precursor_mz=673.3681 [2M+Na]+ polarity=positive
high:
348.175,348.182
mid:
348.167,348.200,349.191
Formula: C18H23N5O
Instrument: Bruker timsTOF Pro 2
Collision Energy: 40 eV
Ccs: 294.2
